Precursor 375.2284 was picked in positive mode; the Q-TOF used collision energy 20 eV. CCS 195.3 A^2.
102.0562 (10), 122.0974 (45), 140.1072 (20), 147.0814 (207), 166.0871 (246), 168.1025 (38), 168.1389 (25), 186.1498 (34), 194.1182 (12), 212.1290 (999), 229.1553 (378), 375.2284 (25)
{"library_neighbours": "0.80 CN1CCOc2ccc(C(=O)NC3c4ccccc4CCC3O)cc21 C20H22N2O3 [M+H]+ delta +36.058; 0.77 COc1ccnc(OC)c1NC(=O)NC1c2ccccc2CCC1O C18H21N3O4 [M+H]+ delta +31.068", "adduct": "[M+H]+", "neutral_mass": "374.2206", "candidate_formulas": "C14H30N8O2S (-0.3 ppm), C21H30N2O4 (+1.5 ppm), C11H28F2N8O4 (+2.6 ppm), C15H31N6O3P (+4.3 ppm), C22H31FN2S (+5.1 ppm); 42 CHNOPSFCl formulas within 10 ppm", "formula": "C21H30N2O4", "fragments": "229.1553 C11H21N2O3+; 212.1290 C11H18NO3+; 186.1498 C10H20NO2+; 168.1025 C9H14NO2+; 166.0871 C9H12NO2+; 147.0814 C10H11O+; 122.0974 C8H12N+", "smiles": "CCOC1CC(O)C12CCN(C(=O)NC1COc3c1ccc(C)c3C)CC2"}
